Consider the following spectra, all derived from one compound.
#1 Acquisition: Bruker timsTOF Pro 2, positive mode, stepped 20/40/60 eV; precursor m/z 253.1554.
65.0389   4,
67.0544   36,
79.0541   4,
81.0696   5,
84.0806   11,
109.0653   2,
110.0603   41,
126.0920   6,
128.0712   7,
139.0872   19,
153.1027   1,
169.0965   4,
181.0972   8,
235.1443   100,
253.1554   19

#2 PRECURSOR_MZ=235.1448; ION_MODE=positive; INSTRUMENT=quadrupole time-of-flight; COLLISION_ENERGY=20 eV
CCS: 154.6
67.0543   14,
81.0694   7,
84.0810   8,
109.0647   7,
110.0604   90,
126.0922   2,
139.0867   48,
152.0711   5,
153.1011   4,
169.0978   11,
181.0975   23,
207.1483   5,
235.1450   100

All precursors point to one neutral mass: 252.1481 from 253.1554 as [M+H]+; 252.1481 from 235.1448 as [M+H-H2O]+.
Molecular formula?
C13H20N2O3
Fragment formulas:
from the [M+H]+ precursor, 235.1443 C13H19N2O2+; 139.0872 C7H11N2O+; 110.0603 C6H8NO+; 84.0806 C5H10N+; 67.0544 C5H7+
SMILES:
O=C(O)C(CNC(=O)N1CC2CC1C2)C1CCC1
